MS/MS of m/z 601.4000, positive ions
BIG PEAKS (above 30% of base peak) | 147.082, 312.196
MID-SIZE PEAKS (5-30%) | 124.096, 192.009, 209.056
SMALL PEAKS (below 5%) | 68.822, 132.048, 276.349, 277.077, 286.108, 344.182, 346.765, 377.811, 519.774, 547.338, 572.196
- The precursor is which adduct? [2M+Na]+
- State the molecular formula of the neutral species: C18H27NO2
- SMILES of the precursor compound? Cc1cc(C)c(C(=O)NCC2CCCC(CO)C2)c(C)c1
- Proper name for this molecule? N-{[(1S,3R)-3-(hydroxymethyl)cyclohexyl]methyl}-2,4,6-trimethylbenzamide
- Which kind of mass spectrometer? Bruker timsTOF Pro 2
- CE: 60 eV
- CCS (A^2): 240.7
